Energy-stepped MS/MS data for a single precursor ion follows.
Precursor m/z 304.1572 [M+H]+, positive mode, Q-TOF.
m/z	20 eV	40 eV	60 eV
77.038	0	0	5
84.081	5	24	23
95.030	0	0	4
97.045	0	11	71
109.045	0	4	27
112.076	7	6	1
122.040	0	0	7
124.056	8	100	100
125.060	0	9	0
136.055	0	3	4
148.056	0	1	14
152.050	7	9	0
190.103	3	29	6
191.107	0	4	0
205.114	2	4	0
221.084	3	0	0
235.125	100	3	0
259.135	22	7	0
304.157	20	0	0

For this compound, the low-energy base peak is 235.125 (C13H16FN2O+) and the high-energy base peak is 124.056 (C7H7FN+).
Question: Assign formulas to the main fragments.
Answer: 259.135 C14H16FN4+; 235.125 C13H16FN2O+; 190.103 C12H13FN+; 148.056 C9H7FN+; 124.056 C7H7FN+; 109.045 C7H6F+; 97.045 C6H6F+; 84.081 C5H10N+
Question: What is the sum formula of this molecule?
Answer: C15H18FN5O
Question: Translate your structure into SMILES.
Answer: NC(=O)C(c1ccc(F)cc1)N1CCCC1Cn1cncn1
